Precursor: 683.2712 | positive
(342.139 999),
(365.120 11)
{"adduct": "[2M+H]+", "formula": "C17H19N5OS", "precursor_ion": "C34H39N10O2S2+", "instrument": "Bruker timsTOF Pro 2", "collision_energy": "20 eV", "ccs": "229.3"}
